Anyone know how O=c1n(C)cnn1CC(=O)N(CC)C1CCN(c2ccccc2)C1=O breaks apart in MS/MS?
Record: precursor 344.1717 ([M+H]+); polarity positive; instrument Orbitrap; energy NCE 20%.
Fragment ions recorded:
72.0806 → 6
112.0503 → 97
140.0452 → 34
205.1334 → 100
217.1335 → 18
255.1237 → 3
326.1609 → 10
344.1713 → 27
